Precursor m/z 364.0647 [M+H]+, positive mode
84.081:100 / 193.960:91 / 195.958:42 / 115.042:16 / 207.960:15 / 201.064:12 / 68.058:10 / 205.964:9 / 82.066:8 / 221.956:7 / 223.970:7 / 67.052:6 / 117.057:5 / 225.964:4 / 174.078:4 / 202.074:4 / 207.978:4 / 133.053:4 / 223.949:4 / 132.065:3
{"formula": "C16H18BrN3O2", "diagnostic_ions": "84.081 = tetrahydropyridinium (piperidine type)", "smiles": "c1(=O)cc(C(=O)N(C)C2CCNCC2)c2cccc(Br)c2[nH]1", "name": "8-bromo-N-methyl-2-oxo-N-(piperidin-4-yl)-1,2-dihydroquinoline-4-carboxamide", "instrument": "Bruker timsTOF Pro 2", "collision_energy": "60 eV", "ccs": "182.6"}
